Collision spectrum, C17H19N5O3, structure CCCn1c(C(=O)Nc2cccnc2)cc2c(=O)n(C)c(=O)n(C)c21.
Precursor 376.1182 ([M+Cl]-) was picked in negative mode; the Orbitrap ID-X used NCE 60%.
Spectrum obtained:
m/z:163.0377; rel_int:8
m/z:176.0452; rel_int:5
m/z:178.0612; rel_int:100
m/z:298.0934; rel_int:8; annotation:C14H12N5O3-
